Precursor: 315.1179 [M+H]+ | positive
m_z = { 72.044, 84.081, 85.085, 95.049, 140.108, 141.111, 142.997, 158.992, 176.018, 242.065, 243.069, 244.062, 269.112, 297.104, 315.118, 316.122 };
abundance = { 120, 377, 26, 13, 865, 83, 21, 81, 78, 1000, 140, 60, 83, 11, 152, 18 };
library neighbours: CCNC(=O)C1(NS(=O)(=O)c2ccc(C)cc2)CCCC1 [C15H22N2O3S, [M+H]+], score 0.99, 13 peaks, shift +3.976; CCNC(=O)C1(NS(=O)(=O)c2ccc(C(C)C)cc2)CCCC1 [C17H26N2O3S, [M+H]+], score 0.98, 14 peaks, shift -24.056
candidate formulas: C14H19FN2O3S (+1.9 ppm), C22H18S (-7.3 ppm), C11H23O8P (-7.7 ppm), C12H19ClN6S (+8.2 ppm); 51 CHNOPSFCl formulas within 10 ppm
formula: C14H19FN2O3S
fragments: 242.065 C11H13FNO2S+, 140.108 C8H14NO+, 84.081 C5H10N+
smiles: CCNC(=O)C1(NS(=O)(=O)c2ccc(F)cc2)CCCC1
instrument: Bruker timsTOF Pro 2
collision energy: 20 eV
ccs: 167.1
